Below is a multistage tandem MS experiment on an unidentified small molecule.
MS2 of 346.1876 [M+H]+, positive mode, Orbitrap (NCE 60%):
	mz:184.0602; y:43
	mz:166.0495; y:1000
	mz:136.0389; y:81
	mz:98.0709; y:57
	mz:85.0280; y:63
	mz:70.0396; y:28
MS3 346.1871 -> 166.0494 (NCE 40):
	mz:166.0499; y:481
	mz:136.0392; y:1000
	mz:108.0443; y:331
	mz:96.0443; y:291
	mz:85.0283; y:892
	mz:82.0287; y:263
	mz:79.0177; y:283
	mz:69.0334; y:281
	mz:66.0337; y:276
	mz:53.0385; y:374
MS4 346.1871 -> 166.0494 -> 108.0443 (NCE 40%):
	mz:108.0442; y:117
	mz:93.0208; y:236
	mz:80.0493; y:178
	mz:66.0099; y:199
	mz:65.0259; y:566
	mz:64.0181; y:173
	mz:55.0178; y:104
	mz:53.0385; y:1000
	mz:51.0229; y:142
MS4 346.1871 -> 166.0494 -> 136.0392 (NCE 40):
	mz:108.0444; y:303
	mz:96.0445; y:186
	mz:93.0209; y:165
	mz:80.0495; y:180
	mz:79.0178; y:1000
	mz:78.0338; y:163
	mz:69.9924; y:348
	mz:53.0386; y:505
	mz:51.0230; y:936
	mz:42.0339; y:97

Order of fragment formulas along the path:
C17H24N5O3+ -(C9H16N4)-> C8H8NO3+ -(C2H2O2)-> C6H6NO+
C17H24N5O3+ -(C9H16N4)-> C8H8NO3+ -(CH2O)-> C7H6NO2+
Formula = C17H23N5O3
Name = 3-[2-(4-ETHYL-4H-1,2,4-TRIAZOL-3-YL)PIPERIDINE-1-CARBONYL]-2,6-DIMETHOXYPYRIDINE
Smiles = CCn1cnnc1C1CCCCN1C(=O)c1ccc(OC)nc1OC
